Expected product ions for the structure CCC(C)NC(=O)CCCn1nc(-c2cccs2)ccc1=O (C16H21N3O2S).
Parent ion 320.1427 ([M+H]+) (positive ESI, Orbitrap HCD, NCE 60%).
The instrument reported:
strong (>30%): 191.027 [C9H7N2OS+] 86.060 [C4H8NO+] 219.059 [C11H11N2OS+] 179.027 [C8H7N2OS+]
medium (5-30%): 142.122 [C8H16NO+] 163.032 [C8H7N2S+] 69.033 [C4H5O+] 43.054 [C3H7+] 44.013 [CH2NO+] 158.047 164.016
weak (<5%): 41.039 [C3H5+]
